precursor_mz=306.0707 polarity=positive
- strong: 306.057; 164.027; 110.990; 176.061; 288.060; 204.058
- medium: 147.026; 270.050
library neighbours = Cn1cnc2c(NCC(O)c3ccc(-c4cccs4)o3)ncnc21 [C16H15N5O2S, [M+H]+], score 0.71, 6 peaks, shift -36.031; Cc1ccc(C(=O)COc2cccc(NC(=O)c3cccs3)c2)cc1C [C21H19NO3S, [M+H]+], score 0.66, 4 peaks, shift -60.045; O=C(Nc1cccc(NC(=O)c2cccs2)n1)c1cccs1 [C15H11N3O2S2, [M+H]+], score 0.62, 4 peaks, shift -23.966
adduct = [M+H]+
formula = C14H12FN3O2S
groups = alcohol, furan, thiophene, pyrimidine, aryl fluoride
smiles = OC(CNc1ncc(F)cn1)c1ccc(-c2cccs2)o1
name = 2-[(5-fluoropyrimidin-2-yl)amino]-1-[5-(thiophen-2-yl)furan-2-yl]ethan-1-ol
instrument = Orbitrap ID-X
collision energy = NCE 20/45/60 merged
